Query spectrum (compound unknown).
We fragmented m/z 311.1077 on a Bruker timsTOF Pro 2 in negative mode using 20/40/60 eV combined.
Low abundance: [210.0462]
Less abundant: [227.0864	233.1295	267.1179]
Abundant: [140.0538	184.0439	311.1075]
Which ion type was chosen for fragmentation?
[M-H]-
Monoisotopic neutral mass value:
312.1144
Q: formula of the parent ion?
C14H19N2O4S-
Top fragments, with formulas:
267.1179 C13H19N2O2S-, 227.0864 C10H15N2O2S-, 210.0462 C9H10N2O2S-, 140.0538 C7H10NS-
How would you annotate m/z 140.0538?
C7H10NS-
What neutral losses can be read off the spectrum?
CO2 (carbon dioxide) to 267.1179
Formula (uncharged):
C14H20N2O4S
Double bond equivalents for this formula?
6
Functional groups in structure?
carboxylic acid, amide, morpholine, thiazole
Output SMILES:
CC(C)Cc1nc(C(=O)N2CCOC(CC(=O)O)C2)cs1
